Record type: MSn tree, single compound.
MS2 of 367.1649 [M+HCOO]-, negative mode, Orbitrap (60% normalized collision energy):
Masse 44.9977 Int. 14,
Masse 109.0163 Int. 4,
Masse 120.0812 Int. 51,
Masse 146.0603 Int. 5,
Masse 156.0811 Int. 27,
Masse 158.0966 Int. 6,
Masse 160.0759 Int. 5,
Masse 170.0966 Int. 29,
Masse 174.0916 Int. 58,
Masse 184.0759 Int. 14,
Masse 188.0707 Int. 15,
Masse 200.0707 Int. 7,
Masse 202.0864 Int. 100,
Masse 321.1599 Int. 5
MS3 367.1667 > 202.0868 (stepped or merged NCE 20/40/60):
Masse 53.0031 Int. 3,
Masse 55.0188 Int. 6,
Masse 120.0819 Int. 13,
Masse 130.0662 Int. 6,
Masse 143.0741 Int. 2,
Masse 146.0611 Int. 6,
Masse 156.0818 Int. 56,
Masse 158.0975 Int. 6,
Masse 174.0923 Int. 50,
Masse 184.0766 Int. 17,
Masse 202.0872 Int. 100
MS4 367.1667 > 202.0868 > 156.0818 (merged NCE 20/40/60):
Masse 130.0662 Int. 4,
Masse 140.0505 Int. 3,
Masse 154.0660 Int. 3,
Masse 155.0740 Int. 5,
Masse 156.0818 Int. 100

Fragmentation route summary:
C21H23N2O4- -(C9H11NO2)-> C12H12NO2- -(CH2O2)-> C11H10N-
1. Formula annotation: C20H22N2O2
2. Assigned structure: Cc1cccc(C)c1NC(=O)C1CC(=O)N(Cc2ccccc2)C1
